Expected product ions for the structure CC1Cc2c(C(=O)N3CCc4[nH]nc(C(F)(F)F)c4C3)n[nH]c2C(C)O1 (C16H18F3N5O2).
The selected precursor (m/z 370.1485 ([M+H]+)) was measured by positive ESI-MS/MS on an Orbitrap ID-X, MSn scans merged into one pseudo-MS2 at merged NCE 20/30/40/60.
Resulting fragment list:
53.0386 55 C4H5+
54.0338 20 C3H4N+
67.0178 349 C4H3O+
77.0385 21
80.0494 48
95.0491 57
135.0553 353 C7H7N2O+
153.0658 282 C7H9N2O2+
155.0415 22 C7H5F2N2+
175.0480 22 C7H6F3N2+
179.0816 258 C9H11N2O2+
196.1085 24 C9H14N3O2+
197.0923 999
370.1488 101 C16H19F3N5O2+
